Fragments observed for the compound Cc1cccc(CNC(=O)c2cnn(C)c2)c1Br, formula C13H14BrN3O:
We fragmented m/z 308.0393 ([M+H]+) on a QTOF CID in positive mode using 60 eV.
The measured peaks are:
s, over 30%: 77.039, 78.047, 103.054, 104.062, 182.980. m, 5 to 30%: 109.040. w, up to 5%: 82.030, 102.048.
